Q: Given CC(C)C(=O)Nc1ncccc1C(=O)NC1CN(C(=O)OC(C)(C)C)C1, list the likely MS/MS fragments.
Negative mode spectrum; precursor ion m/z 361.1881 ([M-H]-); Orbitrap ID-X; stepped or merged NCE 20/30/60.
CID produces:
# tall [above 30% of base peak]
41.9979 [CNO-], 57.0339 [C3H5O-], 118.0401 [C6H4N3-], 187.0612 [C9H7N4O-], 188.0815 [C10H10N3O-], 287.1133 [C14H15N4O3-]
# medium [5-30%]
73.0651 [C4H9O-], 93.0450 [C5H5N2-], 160.0503 [C8H6N3O-], 162.0659 [C8H8N3O-], 185.0452 [C9H5N4O-], 191.0925 [C9H11N4O-], 244.1072 [C13H14N3O2-], 261.1333 [C13H17N4O2-], 291.1449 [C14H19N4O3-], 361.1869 [C18H25N4O4-]
